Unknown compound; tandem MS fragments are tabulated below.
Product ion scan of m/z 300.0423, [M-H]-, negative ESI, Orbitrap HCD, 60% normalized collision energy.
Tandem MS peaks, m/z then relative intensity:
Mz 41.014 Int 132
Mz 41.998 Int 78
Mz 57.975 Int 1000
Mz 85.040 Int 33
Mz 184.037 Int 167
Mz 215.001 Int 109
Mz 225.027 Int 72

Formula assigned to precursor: C12H9F3N3OS-. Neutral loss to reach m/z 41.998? C11H9F3N2S. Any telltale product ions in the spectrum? 41.998 = cyanate. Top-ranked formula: C12H10F3N3OS. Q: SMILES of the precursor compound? Cc1n[nH]c(SCc2cccc(C(F)(F)F)c2)nc1=O.
